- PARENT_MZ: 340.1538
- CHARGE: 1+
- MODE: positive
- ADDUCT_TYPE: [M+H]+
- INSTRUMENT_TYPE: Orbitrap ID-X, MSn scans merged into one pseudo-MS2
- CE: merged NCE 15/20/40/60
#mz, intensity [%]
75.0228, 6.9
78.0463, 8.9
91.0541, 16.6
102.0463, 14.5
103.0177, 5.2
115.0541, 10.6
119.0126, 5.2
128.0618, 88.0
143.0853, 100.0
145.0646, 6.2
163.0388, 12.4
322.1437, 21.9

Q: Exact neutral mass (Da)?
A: 339.1471
Q: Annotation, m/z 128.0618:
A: C10H8+
Q: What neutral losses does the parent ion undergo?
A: H2O (water) to 322.1437
Q: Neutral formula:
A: C20H21NO4
Q: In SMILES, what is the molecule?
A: c1cccc2c1CC(O)(CNC(=O)c1ccc(C(=O)OC)cc1)CC2
